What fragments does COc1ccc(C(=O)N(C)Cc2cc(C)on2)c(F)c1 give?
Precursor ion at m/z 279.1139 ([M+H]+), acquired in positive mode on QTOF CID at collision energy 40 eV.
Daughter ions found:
strong (>30%): 153.0352
medium (5-30%): 95.0291 110.0164
weak (<5%): 77.0385 97.0449 125.0398
